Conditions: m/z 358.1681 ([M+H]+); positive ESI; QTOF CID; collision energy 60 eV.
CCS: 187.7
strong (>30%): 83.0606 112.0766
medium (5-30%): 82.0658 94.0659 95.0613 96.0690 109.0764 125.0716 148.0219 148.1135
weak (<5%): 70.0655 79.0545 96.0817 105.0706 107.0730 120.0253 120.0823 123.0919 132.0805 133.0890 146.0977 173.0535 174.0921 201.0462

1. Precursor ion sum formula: C18H21FN5O2+
2. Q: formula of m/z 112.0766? C6H10NO+
3. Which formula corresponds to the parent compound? C18H20FN5O2
4. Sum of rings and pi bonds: 11
5. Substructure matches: amide, tertiary amine, nitrile, benzene ring, morpholine, imidazole, aryl fluoride
6. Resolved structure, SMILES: CN1CCOC(CNC(=O)c2ccc(F)c(C#N)c2)C1c1cncn1C
